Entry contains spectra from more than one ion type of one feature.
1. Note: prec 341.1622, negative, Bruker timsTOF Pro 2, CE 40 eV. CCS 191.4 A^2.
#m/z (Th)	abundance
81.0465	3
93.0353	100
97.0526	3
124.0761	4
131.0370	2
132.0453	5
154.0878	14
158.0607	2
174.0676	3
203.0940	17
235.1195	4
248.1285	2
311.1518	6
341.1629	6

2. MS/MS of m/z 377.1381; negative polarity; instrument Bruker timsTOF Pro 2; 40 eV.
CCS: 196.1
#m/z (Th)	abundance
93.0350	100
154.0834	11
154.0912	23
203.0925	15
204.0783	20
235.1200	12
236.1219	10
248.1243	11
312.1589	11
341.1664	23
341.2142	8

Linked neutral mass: 342.1695 from 341.1622 as [M-H]-, 342.1687 from 377.1381 as [M+Cl]-
Which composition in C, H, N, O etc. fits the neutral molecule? C18H22N4O3. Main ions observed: from the [M+Cl]- precursor, 312.1589 C17H20N4O2-; 235.1200 C11H15N4O2-; 204.0783 C10H10N3O2-; 203.0925 C10H11N4O-; 93.0350 C6H5O-. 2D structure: O=C(NCc1nc(COc2ccccc2)n[nH]1)C1CC12CCOCC2.
